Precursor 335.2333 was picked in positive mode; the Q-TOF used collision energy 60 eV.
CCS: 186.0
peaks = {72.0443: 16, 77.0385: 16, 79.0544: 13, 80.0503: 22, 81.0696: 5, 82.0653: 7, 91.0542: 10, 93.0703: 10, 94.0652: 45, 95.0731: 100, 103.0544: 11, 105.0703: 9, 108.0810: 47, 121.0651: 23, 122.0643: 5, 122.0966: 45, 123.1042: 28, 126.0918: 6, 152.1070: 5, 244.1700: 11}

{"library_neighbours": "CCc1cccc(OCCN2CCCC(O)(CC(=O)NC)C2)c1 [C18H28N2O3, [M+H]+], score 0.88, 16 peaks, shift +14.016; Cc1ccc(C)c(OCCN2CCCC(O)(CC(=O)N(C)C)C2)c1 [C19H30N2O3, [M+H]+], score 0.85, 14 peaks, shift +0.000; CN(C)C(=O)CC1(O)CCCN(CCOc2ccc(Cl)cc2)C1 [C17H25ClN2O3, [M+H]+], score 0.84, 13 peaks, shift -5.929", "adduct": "[M+H]+", "candidate_formulas": "C19H30N2O3 (+1.1 ppm), C19H33ClF2 (+6.4 ppm), C17H29F3N2O (+8.5 ppm), C16H34N2O3S (-8.9 ppm); 16 CHNOPSFCl formulas within 10 ppm", "formula": "C19H30N2O3", "fragments": "122.0966 C8H12N+, 108.0810 C7H10N+, 95.0731 C6H9N+", "diagnostic_ions": "77.0385 = phenyl", "smiles": "CCc1cccc(OCCN2CCCC(O)(CC(=O)N(C)C)C2)c1"}
